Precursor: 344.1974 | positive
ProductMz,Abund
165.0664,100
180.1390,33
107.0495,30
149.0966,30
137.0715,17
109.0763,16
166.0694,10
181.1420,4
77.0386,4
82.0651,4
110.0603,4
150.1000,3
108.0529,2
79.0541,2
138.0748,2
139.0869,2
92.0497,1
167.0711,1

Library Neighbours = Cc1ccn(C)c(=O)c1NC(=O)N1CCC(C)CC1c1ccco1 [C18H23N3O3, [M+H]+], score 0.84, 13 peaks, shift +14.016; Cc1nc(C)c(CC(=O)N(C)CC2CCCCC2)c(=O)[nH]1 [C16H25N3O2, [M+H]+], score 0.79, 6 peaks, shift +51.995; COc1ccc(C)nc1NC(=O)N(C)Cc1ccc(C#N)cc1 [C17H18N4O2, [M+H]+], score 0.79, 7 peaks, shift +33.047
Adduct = [M+H]+
Neutral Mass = 343.1896
Formula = C19H25N3O3
Fragments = 180.1390 C11H18NO+, 165.0664 C8H9N2O2+, 149.0966 C10H13O+, 137.0715 C7H9N2O+, 107.0495 C7H7O+
Smiles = Cc1ccn(C)c(=O)c1NC(=O)N(C)Cc1cccc(OC(C)C)c1
Instrument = Bruker timsTOF Pro 2
Collision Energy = stepped 20/40/60 eV
Ccs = 182.8
